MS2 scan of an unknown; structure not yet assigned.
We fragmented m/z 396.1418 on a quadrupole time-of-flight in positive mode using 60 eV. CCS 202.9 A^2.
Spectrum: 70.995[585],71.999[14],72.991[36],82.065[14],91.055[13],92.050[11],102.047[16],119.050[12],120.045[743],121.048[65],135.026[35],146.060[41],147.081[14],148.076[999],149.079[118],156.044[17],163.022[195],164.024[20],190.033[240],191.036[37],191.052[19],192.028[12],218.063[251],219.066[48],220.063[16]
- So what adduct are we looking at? [M+H]+
- Formula: C18H25N3O3S2
- In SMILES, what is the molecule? CCOc1ccc(-c2nc(CN3CCC(NS(C)(=O)=O)CC3)cs2)cc1
- Name: N-(1-{[2-(4-ethoxyphenyl)-1,3-thiazol-4-yl]methyl}piperidin-4-yl)methanesulfonamide
